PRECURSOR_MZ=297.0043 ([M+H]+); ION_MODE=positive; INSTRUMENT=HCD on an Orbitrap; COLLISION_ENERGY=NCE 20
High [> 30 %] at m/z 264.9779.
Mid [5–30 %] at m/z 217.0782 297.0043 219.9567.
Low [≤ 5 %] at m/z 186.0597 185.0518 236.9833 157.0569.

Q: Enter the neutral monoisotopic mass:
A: 295.9972
Q: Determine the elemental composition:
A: C9H11BrF2N2O2
Q: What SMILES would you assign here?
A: COC(=O)c1cc(Br)cn1CC(F)(F)CN
